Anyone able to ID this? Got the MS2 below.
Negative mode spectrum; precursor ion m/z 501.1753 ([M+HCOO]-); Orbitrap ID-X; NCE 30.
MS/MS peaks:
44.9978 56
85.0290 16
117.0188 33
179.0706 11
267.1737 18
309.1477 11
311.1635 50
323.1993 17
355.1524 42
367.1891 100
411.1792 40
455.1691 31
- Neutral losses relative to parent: CH2O2 (formic acid from the adduct) to 455.1691
- Formula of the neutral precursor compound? C25H28O8
- Which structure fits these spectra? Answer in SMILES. C=C1C2(C=CC(=O)OC2(C)C)CCC2(C)C13OC14C(=O)OC(C)(C(=C)C12C(=O)OC4C)C3O
- Best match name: Dehydroaustinol
- Most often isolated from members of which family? Trichocomaceae
